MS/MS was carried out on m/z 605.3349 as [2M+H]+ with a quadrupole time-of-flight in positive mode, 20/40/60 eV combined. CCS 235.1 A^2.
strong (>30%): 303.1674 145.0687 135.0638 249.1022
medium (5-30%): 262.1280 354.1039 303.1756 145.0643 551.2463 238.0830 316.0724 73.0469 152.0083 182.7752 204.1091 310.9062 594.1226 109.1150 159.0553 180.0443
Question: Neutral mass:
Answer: 302.1630
Question: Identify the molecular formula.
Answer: C17H22N2O3
Question: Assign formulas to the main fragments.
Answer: 159.0553 C9H7N2O+, 145.0643 C10H9O+
Question: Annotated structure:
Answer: C1COCCC1CNC(=O)NCc1c(C)oc2ccccc12
